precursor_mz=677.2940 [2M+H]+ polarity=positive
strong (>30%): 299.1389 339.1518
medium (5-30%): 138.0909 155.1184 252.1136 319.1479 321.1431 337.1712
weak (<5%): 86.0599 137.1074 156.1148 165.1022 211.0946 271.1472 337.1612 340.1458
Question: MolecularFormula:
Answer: C17H20F2N2O3
Question: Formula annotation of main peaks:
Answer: 339.1518 C17H21F2N2O3+, 299.1389 C17H19N2O3+, 155.1184 C8H15N2O+
Question: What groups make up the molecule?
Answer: amide, lactam, benzene ring
Question: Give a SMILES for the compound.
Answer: O=C(Cc1ccccc1OC(F)F)NC1CCC(=O)NC12CCC2
Question: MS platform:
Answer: Bruker timsTOF Pro 2
Question: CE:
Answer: 40 eV
Question: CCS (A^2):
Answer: 244.7
